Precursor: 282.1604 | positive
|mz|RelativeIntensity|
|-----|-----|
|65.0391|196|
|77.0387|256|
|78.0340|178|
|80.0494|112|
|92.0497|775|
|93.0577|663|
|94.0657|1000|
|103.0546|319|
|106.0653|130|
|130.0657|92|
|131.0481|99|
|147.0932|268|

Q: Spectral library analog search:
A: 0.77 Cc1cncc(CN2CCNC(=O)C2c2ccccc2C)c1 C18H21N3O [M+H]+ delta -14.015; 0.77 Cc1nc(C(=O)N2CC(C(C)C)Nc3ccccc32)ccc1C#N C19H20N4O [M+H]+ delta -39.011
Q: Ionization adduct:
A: [M+H]+
Q: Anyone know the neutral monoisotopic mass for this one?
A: 281.1528
Q: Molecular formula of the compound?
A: C17H19N3O
Q: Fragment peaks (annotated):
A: 147.0932 C9H11N2+, 103.0546 C8H7+, 94.0657 C6H8N+, 93.0577 C6H7N+, 92.0497 C6H6N+
Q: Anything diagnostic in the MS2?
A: 77.0387 = phenyl
Q: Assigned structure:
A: O=C1CC(c2ccccc2)N(Cc2cccnc2)CCN1
Q: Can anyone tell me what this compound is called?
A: 7-phenyl-1-[(pyridin-3-yl)methyl]-1,4-diazepan-5-one
Q: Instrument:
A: Bruker timsTOF Pro 2
Q: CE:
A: 60 eV
Q: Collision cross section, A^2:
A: 165.2
